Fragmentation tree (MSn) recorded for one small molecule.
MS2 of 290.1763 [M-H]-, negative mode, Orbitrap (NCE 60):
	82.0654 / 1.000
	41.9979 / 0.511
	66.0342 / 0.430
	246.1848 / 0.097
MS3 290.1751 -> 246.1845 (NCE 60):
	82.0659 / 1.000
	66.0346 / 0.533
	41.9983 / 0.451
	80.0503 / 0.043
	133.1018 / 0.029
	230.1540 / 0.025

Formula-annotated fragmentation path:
C17H24NO3- -(CO2)-> C16H24NO-
FORMULA	C17H25NO3
SMILES	O=C(O)C(CC(C)C)NC(=O)c1ccc(C(C)(C)C)cc1
